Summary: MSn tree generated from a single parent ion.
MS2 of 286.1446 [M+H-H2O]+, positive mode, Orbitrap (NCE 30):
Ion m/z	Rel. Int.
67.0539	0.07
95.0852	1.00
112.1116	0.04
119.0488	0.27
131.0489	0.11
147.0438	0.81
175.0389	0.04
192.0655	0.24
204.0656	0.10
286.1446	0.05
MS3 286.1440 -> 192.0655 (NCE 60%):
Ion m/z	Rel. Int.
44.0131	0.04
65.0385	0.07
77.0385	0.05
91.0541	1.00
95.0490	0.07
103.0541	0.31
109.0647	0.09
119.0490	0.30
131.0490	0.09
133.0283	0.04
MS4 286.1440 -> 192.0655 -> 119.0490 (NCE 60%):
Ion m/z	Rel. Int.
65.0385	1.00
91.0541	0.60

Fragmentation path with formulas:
C17H20NO3+ -(C7H10)-> C10H10NO3+ -(C2H3NO2)-> C8H7O+
1. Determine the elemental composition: C17H21NO4
2. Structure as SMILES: C1CCCCC1(O)CNC(=O)C1Cc2ccccc2C(=O)O1
